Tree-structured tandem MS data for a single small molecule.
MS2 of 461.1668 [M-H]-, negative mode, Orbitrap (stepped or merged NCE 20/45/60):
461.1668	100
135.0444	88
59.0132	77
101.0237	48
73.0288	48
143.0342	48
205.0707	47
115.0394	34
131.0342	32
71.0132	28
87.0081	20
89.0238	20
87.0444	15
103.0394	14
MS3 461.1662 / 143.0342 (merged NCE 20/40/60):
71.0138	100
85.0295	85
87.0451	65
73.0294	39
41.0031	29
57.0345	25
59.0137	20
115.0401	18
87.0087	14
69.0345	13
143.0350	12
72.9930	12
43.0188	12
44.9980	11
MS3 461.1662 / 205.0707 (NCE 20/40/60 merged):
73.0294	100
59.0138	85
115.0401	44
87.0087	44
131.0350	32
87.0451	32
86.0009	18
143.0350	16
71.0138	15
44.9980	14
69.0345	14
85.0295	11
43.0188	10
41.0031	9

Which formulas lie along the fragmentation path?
C20H29O12-, minus C14H22O8 gives C6H7O4-
C20H29O12-, minus C12H16O6 gives C8H13O6-
{"formula": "C20H30O12", "np_class": "Shikimates and Phenylpropanoids; Phenylethanoids (C6-C2)", "smiles": "C1(OCCc2ccc(O)c(O)c2)OC(COC2OC(C)C(O)C(O)C2O)C(O)C(O)C1O", "name": "Forsythoside E"}
